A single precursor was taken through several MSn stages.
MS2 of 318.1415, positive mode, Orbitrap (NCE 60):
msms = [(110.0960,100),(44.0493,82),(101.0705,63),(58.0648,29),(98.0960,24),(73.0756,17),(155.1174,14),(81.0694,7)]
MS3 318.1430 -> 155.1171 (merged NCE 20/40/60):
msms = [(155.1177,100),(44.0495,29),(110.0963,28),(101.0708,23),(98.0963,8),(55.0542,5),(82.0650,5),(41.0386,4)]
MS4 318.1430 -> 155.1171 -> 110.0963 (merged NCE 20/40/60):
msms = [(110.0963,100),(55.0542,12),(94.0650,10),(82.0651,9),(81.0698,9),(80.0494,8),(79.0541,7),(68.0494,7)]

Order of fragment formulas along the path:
C14H19F3N3O2+ -(C6H4F3NO)-> C8H15N2O+ -(CH3NO)-> C7H12N+
What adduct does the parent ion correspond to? [M+H]+
Predicted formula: C14H18F3N3O2
Annotation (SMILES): c1ccc(C(F)(F)F)c(OCC2CCCN(CC(N)=O)C2)n1
